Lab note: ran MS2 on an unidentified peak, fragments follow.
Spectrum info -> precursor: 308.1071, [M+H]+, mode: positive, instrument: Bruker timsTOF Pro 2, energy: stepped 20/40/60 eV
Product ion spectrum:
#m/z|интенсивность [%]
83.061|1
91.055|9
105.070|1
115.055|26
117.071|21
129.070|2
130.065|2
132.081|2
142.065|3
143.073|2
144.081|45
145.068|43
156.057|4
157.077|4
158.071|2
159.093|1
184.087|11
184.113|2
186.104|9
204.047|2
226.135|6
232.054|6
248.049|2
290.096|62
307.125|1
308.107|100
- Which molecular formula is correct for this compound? C14H17N3O3S
- Best-matching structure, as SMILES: O=S(=O)(CCCO)c1nc(-c2ccc3c(c2)CCC3)n[nH]1
- Name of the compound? 3-{[3-(2,3-dihydro-1H-inden-5-yl)-1H-1,2,4-triazol-5-yl]sulfonyl}propan-1-ol
